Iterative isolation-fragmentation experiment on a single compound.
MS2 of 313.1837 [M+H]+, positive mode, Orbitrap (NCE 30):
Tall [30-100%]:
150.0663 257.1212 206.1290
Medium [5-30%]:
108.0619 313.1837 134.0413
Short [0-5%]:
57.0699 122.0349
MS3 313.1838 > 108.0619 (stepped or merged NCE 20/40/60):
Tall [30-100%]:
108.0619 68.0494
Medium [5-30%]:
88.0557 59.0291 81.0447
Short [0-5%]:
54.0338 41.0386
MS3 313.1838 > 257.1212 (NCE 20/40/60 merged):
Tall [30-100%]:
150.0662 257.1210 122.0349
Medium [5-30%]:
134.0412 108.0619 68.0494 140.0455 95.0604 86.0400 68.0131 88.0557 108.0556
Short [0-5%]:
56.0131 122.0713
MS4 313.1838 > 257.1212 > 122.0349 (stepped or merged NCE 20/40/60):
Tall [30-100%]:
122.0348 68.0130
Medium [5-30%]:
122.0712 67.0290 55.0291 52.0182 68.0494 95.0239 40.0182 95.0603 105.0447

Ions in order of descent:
C15H23F2N4O+ -(C11H15N3O)-> C4H8F2N+
C15H23F2N4O+ -(C4H8)-> C11H15F2N4O+
Q: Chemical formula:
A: C15H22F2N4O
Q: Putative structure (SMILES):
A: CCC(C)n1ncc(NC(=O)N2CCC(F)(F)C2)c1C1CC1
